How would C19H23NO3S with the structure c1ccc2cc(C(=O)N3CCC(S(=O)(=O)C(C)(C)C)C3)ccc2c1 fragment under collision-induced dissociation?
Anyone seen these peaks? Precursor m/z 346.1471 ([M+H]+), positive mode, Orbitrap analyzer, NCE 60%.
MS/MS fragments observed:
>30%: 155.0489,145.0644 | 5-30%: 155.0601,127.0539 | <5%: 103.0539,69.0569
